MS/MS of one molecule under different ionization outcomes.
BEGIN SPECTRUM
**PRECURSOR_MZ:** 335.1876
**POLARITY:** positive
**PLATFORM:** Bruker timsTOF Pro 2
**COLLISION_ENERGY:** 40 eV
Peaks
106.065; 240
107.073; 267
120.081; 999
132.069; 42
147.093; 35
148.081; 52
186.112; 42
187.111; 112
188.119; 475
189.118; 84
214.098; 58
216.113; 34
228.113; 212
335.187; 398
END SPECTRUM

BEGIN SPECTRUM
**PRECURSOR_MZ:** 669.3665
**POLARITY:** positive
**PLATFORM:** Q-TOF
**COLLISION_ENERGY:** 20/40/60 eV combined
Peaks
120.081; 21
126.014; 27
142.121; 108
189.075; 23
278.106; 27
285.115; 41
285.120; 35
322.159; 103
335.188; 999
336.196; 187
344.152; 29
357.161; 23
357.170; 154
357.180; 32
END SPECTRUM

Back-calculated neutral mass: 334.1803 from 335.1876 as [M+H]+; 334.1796 from 669.3665 as [2M+H]+.
Formula: C20H22N4O
Fragments: from the [2M+H]+ precursor, 335.188 C20H23N4O+; 285.115 C18H13N4+
Smiles: Cc1cc(C)n(-c2cccc(NC(=O)CC(C)c3ccncc3)c2)n1
